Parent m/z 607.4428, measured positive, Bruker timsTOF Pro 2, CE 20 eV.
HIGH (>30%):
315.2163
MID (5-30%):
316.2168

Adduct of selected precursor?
[2M+Na]+
What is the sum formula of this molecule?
C16H28N4O
Can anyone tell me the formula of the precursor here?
C32H56N8NaO2+
